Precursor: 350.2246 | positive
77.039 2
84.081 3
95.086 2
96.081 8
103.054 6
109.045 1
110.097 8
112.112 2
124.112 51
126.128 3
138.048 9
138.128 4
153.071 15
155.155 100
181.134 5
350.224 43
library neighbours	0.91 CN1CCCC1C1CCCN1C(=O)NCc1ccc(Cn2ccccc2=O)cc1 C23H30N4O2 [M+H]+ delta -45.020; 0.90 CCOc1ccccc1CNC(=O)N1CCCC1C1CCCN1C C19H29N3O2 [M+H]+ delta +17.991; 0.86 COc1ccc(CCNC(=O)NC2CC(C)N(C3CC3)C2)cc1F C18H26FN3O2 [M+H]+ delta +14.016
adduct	[M+H]+
neutral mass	349.2166
candidate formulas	C19H28FN3O2 (+2.2 ppm), C14H29ClFN7 (+4.6 ppm), C22H27N3O (+5.5 ppm), C15H24FN9 (+9.9 ppm); 23 CHNOPSFCl formulas within 10 ppm
formula	C19H28FN3O2
precursor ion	C19H29FN3O2+
fragments	155.155 C9H19N2+; 153.071 C9H10FO+; 124.112 C8H14N+; 110.097 C7H12N+; 96.081 C6H10N+
smiles	COc1ccc(F)cc1C(C)NC(=O)N1CCCC1C1CCCN1C
name	N-[1-(5-fluoro-2-methoxyphenyl)ethyl]-1'-methyl-[2,2'-bipyrrolidine]-1-carboxamide
instrument	Bruker timsTOF Pro 2
collision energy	stepped 20/40/60 eV
ccs	186.3
